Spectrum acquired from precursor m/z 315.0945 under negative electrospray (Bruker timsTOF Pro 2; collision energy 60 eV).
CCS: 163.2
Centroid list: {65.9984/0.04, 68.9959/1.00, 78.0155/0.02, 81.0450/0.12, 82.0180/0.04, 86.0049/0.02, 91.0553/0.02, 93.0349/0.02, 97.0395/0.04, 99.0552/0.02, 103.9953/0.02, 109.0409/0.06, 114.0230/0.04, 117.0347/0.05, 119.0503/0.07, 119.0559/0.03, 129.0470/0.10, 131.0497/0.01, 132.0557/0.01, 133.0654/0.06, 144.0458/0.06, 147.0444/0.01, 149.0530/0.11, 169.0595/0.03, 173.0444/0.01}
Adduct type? [M-H]-. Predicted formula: C14H15F3N2O3. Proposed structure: C(=O)(CN(C)C(=O)C1COc2ccccc21)NCC(F)(F)F. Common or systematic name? 2-[1-(2,3-dihydro-1-benzofuran-3-yl)-N-methylformamido]-N-(2,2,2-trifluoroethyl)acetamide.
